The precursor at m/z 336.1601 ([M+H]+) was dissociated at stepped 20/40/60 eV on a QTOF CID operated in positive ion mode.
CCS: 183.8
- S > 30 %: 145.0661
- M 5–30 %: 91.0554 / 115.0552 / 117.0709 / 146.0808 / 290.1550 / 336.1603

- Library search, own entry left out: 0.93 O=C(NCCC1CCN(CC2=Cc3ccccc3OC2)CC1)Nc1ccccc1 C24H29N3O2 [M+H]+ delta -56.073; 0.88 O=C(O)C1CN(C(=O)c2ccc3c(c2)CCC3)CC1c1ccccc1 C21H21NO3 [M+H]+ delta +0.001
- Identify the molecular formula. C21H21NO3
- Interpreted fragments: 290.1550 C20H20NO+; 145.0661 C10H9O+; 117.0709 C9H9+; 115.0552 C9H7+; 91.0554 C7H7+
- Number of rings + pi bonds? 12
- SMILES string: O=C(c1ccc2c(c1)CCC2)N1CCC(C(=O)O)(c2ccccc2)C1
